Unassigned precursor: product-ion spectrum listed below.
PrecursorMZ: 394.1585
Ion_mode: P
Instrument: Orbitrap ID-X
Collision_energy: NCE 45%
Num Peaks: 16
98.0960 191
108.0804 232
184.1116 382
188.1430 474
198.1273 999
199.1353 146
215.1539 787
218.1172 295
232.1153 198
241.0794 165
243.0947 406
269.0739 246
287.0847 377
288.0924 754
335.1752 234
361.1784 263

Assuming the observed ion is [M+H]+, M is 394.1585 - 1.0073 = 393.1512 Da.
For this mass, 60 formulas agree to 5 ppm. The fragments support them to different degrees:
C13H25FN7O2PS 0.0 ppm, 100%
C22H23N3O2S +0.3 ppm, 100%
C12H21F2N9O2S +1.3 ppm, 100%
Candidate C22H23N3O2S preferred (+0.3 ppm, RDBE 13); candidates such as C12H21F2N9O2S achieve the same coverage only with more heteroatom kinds.
Product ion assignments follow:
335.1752 C21H23N2O2+, loss of CHNS
288.0924 C15H16N2O2S+, loss of C7H8N
287.0847 C15H15N2O2S+, loss of C7H9N
269.0739 C15H13N2OS+, loss of C7H11NO
243.0947 C14H15N2S+, loss of C8H9NO2
218.1172 C13H16NO2+, loss of C9H8N2S
215.1539 C14H19N2+, loss of C8H5NO2S
108.0804 C7H10N+, loss of C15H14N2O2S
98.0960 C6H12N+, loss of C16H12N2O2S
Note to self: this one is Cc1cccc(NC2=NC(=S)N(c3cccc(C(=O)O)c3)C23CCCCC3)c1, C22H23N3O2S.
